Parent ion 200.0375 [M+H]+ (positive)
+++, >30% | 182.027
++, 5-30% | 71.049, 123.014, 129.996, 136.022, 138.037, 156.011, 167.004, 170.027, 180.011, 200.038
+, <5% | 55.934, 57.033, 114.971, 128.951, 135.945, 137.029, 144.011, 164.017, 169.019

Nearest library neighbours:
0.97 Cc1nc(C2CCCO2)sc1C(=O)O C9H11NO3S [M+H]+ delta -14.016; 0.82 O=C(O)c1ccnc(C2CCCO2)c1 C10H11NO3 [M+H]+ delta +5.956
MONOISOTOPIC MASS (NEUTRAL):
199.0303
Formulas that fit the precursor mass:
C8H9NO3S (-0.5 ppm), C6H11F2NS2 (+0.6 ppm), C6H3F2N5O (-1.7 ppm), C9H2FN5 (+4.0 ppm), C5H7F2NO5 (+5.0 ppm)
So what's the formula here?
C8H9NO3S
Structure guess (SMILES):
O=C(O)c1cnc(C2CCCO2)s1
MS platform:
Orbitrap ID-X
Collision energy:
NCE 30%
